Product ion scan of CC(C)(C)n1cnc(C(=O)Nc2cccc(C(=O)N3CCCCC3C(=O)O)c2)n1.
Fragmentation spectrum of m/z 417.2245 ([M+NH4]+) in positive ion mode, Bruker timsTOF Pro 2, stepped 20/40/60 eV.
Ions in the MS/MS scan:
INTENSE: 146.0240 [C8H4NO2+],215.0567 [C10H7N4O2+],271.1193 [C14H15N4O2+],344.1358 [C16H18N5O4+],400.1987 [C20H26N5O4+]. MODERATE: 84.0817 [C5H10N+],96.0197 [C3H2N3O+],118.0300 [C7H4NO+],133.0638,160.0517,187.0618 [C9H7N4O+],298.1308 [C15H16N5O2+],354.1953 [C19H24N5O2+]. FAINT: 132.0559 [C7H6N3+],159.0678 [C8H7N4+].
CCS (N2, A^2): 214.5
